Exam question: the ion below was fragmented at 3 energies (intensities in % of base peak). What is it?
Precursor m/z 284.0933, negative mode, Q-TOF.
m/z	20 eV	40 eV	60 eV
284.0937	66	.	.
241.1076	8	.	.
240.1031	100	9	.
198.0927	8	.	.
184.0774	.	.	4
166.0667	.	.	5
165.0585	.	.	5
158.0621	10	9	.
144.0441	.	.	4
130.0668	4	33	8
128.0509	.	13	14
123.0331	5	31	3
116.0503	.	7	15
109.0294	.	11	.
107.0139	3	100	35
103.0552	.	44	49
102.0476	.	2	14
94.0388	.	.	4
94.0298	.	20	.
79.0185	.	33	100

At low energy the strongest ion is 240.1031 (C15H14NO2-), but at high energy 79.0185 (C5H3O-) outgrows it.
- Adduct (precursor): [M-H]-
- Give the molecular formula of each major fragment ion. 240.1031 C15H14NO2-; 130.0668 C9H8N-; 128.0509 C9H6N-; 123.0331 C6H5NO2-; 116.0503 C8H6N-; 109.0294 C6H5O2-; 107.0139 C6H3O2-; 103.0552 C8H7-
- Based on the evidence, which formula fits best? C16H15NO4
- Top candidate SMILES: O=C(O)c1cccc2c1CN(C(=O)Cc1ccoc1)CC2
- Proper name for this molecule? 2-[2-(furan-3-yl)acetyl]-1,2,3,4-tetrahydroisoquinoline-8-carboxylic acid
